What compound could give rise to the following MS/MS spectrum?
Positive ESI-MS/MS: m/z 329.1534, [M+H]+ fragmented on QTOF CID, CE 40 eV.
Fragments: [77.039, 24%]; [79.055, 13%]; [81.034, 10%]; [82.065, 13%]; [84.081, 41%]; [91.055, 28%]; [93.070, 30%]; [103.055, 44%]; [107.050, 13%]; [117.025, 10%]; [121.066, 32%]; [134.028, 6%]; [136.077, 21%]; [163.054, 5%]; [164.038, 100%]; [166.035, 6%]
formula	C15H24N2O4S
smiles	CCOC1CCCN(S(=O)(=O)N2CCCC2c2ccco2)C1
